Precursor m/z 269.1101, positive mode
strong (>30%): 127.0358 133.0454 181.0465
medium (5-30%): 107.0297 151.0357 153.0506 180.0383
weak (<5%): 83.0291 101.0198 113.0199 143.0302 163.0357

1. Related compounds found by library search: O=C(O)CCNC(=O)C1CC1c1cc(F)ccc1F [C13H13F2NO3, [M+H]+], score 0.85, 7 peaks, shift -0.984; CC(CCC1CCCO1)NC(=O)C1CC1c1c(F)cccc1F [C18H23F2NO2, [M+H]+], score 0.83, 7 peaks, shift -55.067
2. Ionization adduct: [M+H]+
3. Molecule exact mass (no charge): 268.1023
4. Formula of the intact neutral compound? C13H14F2N2O2
5. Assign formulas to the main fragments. 181.0465 C10H7F2O+; 180.0383 C10H6F2O+; 153.0506 C9H7F2+; 151.0357 C9H5F2+; 143.0302 C7H5F2O+; 127.0358 C7H5F2+; 101.0198 C5H3F2+
6. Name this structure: 10-ethyl-4,6-difluoro-9-methyl-8-oxa-10,12-diazatricyclo[7.3.1.0,2,7]trideca-2,4,6-trien-11-one
7. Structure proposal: c1(F)cc(F)cc2c1OC1(C)CC2NC(=O)N1CC
8. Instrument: Bruker timsTOF Pro 2
9. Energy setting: 60 eV
10. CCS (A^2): 154.7
